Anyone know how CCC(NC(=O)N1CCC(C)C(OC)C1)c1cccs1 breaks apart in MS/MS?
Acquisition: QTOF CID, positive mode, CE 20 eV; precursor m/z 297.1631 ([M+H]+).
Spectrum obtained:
97.011 (6)
98.097 (11)
125.043 (61)
130.124 (25)
156.103 (100)
173.129 (13)
213.160 (29)
297.163 (8)
